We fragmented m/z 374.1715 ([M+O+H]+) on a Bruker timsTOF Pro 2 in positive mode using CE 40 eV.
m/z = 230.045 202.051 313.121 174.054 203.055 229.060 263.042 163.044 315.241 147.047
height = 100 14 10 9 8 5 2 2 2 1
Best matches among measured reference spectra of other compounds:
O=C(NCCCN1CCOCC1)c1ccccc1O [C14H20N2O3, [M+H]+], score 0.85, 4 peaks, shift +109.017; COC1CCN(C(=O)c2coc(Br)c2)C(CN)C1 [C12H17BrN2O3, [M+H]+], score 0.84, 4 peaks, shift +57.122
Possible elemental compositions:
C12H23N9O2S (-0.7 ppm), C19H23N3O4 (+1.3 ppm), C13H24N7O3P (+4.2 ppm), C13H28ClN3O6 (+7.4 ppm), C19H24ClN5 (-7.6 ppm); 55 CHNOPSFCl formulas within 10 ppm
Suggest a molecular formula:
C19H23N3O4
Note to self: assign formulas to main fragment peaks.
313.121 C17H17N2O4+, 230.045 C12H8NO4+, 229.060 C12H9N2O3+, 202.051 C11H8NO3+, 174.054 C10H8NO2+
Translate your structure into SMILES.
CN(C)C1CCCC1NC(=O)c1ncoc1-c1ccc2c(c1)OCCO2
